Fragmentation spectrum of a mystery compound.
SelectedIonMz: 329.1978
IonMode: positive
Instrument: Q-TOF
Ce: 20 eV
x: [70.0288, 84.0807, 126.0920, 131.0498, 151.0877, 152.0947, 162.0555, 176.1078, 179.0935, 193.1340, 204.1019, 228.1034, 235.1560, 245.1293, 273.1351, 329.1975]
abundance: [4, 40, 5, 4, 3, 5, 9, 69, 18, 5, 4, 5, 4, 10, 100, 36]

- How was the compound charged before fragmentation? [M+H]+
- Which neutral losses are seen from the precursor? C4H8 (butene) to 273.1351
- Which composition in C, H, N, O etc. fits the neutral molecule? C18H24N4O2
- Tentative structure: c1ccc(OCC2CCCN2C(=O)c2cn(C(C)(C)C)nn2)cc1
